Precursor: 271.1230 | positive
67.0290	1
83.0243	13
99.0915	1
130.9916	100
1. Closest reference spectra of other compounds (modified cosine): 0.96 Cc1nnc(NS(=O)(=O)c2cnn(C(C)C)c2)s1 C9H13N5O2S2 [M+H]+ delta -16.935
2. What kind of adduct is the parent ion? [M+H]+
3. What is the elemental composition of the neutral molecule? C11H18N4O2S
4. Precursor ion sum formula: C11H19N4O2S+
5. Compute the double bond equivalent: 5
6. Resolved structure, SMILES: CCN(CCC#N)S(=O)(=O)c1cnn(C(C)C)c1
7. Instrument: Bruker timsTOF Pro 2
8. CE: 60 eV
